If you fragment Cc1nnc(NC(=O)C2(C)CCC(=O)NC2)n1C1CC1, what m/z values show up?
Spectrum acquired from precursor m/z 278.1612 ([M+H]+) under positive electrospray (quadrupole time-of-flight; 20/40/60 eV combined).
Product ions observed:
mass/charge | INTENSITY | annotation
----- | ----- | -----
278.163 | 100 | C13H20N5O2+
249.136 | 29 | C12H17N4O2+
139.099 | 22 | C6H11N4+
165.078 | 13 | C7H9N4O+
207.125 | 6 | C10H15N4O+
151.098 | 6 | C7H11N4+
112.077 | 5 | C6H10NO+
221.141 | 3 | C11H17N4O+
261.136 | 3 | C13H17N4O2+
CCS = 161.2
